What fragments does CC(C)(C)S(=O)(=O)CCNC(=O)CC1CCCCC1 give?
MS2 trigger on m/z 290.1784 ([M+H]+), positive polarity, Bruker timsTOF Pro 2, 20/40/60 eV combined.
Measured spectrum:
110.0276 / 100%
166.0901 / 73%
234.1168 / 68%
97.1017 / 36%
92.0171 / 35%
125.0965 / 20%
216.1057 / 19%
290.1791 / 16%
Ion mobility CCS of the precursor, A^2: 170.6
